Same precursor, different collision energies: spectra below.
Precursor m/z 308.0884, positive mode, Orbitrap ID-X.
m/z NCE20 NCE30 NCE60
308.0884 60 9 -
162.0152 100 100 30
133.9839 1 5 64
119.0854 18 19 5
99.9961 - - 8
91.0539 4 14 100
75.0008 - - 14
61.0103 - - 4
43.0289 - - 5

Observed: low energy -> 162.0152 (C4H8N3S2+) base peak; high energy -> 91.0539 (C7H7+) base peak.
1. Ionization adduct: [M+H]+
2. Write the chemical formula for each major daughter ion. 162.0152 C4H8N3S2+; 133.9839 C2H4N3S2+; 119.0854 C9H11+; 91.0539 C7H7+
3. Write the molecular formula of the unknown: C14H17N3OS2
4. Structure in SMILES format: CCSc1nnc(NC(=O)C(CC)c2ccccc2)s1
5. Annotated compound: N-[5-(ethylsulfanyl)-1,3,4-thiadiazol-2-yl]-2-phenylbutanamide
